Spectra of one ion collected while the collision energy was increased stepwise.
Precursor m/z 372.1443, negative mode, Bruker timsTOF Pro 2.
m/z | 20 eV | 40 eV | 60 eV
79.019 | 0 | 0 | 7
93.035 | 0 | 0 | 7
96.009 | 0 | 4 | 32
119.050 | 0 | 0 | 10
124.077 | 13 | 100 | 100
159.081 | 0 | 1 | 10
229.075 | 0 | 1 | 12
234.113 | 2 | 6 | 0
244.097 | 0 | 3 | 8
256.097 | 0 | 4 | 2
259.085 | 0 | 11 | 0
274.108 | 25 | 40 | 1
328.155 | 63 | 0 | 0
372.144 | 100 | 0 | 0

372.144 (C20H22NO6-) dominates at low energy and 124.077 (C7H10NO-) at high energy.
Adduct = [M-H]-
Fragments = 328.155 C19H22NO4-, 274.108 C15H16NO4-, 124.077 C7H10NO-
Formula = C20H23NO6
Smiles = Cc1oc(CN(C)C(=O)CCc2ccc3c(c2)OCCCO3)cc1C(=O)O
